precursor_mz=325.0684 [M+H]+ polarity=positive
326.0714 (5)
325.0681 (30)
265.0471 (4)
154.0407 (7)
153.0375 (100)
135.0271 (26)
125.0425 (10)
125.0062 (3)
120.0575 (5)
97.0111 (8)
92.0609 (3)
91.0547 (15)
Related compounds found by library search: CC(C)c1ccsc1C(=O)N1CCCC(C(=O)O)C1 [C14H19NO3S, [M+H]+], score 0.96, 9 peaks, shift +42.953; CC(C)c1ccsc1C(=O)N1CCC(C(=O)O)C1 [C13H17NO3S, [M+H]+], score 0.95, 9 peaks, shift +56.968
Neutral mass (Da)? 324.0602
Top-ranked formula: C14H16N2O3S2
What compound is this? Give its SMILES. O=C(Cc1csc(NC(=O)c2sccc2C(C)C)n1)OC
Instrument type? Bruker timsTOF Pro 2
Which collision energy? stepped 20/40/60 eV
CCS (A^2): 177.2
